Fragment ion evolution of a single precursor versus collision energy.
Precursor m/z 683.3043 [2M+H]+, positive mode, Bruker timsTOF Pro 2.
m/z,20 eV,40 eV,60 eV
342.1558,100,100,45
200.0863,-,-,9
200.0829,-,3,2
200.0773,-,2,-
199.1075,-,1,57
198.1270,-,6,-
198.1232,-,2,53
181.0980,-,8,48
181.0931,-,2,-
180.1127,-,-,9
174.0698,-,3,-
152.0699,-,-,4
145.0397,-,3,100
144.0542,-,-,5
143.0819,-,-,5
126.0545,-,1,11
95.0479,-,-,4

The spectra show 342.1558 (C17H20N5O3+) as the strongest signal at low energy, with 145.0397 (C8H5N2O+) taking its place at high energy.
Which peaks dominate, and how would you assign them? 342.1558 C17H20N5O3+; 198.1232 C9H16N3O2+; 181.0980 C9H13N2O2+; 145.0397 C8H5N2O+; 126.0545 C6H8NO2+
Determine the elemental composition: C17H19N5O3
Proposed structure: CNC(=O)C1CC(=O)N(C2CN(C(=O)c3c[nH]c4cccnc34)C2)C1
